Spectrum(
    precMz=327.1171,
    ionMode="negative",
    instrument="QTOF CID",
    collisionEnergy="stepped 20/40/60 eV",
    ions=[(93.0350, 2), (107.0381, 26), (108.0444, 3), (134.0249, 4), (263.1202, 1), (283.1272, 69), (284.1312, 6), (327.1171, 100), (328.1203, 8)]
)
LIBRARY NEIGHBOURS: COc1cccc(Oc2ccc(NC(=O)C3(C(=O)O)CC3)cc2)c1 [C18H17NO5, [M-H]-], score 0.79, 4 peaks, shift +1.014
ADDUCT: [M-H]-
FORMULA: C15H18F2N2O4
SMILES: O=C(O)c1cc(NC(=O)C2CCN(CC(F)F)CC2)ccc1O
